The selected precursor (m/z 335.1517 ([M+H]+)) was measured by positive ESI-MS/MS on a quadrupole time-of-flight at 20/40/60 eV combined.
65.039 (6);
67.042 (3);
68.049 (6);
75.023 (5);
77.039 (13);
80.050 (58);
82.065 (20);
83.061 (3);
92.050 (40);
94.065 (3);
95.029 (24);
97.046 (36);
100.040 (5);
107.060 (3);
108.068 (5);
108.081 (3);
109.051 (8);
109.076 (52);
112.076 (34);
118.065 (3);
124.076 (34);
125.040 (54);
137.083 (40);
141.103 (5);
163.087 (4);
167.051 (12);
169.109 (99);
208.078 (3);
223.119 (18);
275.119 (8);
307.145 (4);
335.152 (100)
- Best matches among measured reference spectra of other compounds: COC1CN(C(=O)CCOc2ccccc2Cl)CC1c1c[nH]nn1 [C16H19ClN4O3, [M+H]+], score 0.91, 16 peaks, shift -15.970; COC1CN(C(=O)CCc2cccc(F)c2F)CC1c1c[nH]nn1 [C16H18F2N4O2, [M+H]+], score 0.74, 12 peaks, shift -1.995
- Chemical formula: C16H19FN4O3
- Major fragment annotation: 125.040 C7H6FO+, 124.076 C7H10NO+, 112.076 C6H10NO+, 97.046 C6H6F+, 95.029 C6H4F+, 92.050 C6H6N+, 82.065 C5H8N+, 80.050 C5H6N+
- What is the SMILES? COC1CN(C(=O)CCOc2ccccc2F)CC1c1c[nH]nn1
